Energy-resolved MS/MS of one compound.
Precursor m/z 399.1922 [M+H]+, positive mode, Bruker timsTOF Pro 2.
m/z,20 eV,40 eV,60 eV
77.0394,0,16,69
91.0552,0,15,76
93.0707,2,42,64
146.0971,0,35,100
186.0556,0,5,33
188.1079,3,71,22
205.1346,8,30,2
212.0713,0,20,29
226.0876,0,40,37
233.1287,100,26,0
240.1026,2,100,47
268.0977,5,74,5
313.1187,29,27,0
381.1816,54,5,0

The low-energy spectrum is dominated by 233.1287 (C13H17N2O2+), the high-energy spectrum by 146.0971 (C10H12N+).
formula	C22H26N2O5
smiles	CCC1(c2ccc(NC(=O)C3(C(=O)O)CC4(CCC4)C3)cc2)CCC(=O)NC1=O
